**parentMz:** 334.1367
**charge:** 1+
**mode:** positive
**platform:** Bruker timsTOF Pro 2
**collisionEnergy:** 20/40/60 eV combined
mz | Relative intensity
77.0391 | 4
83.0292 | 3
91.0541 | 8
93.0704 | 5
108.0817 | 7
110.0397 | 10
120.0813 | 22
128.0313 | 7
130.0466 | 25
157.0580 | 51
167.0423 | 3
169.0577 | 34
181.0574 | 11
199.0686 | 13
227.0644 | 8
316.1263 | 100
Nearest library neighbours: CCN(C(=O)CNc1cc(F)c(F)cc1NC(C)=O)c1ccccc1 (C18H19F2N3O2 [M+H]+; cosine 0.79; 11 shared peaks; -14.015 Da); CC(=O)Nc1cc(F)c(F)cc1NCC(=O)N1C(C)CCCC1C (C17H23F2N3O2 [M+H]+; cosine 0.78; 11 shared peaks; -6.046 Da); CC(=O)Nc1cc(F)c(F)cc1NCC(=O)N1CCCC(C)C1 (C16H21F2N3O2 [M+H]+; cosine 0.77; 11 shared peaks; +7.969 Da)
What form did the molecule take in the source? [M+H]+
Formula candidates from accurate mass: C19H21ClFNO (-0.4 ppm), C17H17F2N3O2 (+1.6 ppm), C12H18ClF2N7 (+4.2 ppm), C10H14F3N9O (+6.3 ppm), C12H20FN5O3S (+7.0 ppm); 52 CHNOPSFCl formulas within 10 ppm
Neutral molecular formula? C17H17F2N3O2
Top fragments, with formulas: 316.1263 C17H16F2N3O+; 169.0577 C8H7F2N2+; 157.0580 C7H7F2N2+
What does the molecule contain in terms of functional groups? amide; aniline nitrogen; benzene ring; aryl fluoride
Give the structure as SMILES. CC(=O)Nc1cc(F)c(F)cc1NCC(=O)Nc1ccc(C)cc1
